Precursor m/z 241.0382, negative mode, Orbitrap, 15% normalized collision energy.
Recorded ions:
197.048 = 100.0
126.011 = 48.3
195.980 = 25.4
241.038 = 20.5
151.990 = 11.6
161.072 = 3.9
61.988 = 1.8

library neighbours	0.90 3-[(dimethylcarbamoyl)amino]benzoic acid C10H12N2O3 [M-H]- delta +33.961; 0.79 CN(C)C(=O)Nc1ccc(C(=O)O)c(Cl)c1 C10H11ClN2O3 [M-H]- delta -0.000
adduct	[M-H]-
formula	C10H11ClN2O3
smiles	c1c(NC(=O)N(C)C)ccc(Cl)c1C(=O)O
